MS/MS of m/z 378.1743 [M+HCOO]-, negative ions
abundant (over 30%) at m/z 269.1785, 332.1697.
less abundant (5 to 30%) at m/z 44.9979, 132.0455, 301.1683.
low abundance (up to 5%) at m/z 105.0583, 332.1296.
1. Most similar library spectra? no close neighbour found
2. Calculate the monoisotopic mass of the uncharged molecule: 333.1763
3. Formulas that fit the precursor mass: C11H23N7O5 (+0.1 ppm), C19H27NO2S (-0.5 ppm), C9H25F2N7O2S (+0.7 ppm), C12H27N7S2 (-2.5 ppm), C14H27F4NOS (+3.4 ppm); 12 CHNOPSFCl formulas within 5 ppm
4. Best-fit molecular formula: C19H27NO2S
5. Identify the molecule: N-[3-(methanesulfinylmethyl)phenyl]-decahydronaphthalene-2-carboxamide
6. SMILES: C[S+]([O-])Cc1cccc(NC(=O)C2CCC3CCCCC3C2)c1
7. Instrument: Orbitrap ID-X
8. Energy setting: merged NCE 15/20/60
